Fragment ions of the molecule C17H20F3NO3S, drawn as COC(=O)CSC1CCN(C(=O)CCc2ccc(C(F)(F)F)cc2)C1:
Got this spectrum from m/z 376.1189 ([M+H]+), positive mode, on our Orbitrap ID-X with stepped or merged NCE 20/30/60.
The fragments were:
Major (over 30%): m/z 376.1186	176.0739	70.0649
Moderate (5 to 30%): m/z 173.0571	153.0507	144.0476	270.1100	133.0445	159.0465	99.0260	116.0526	68.0492
Minor (up to 5%): m/z 344.0921	65.0383	127.0209	100.0211	87.0258
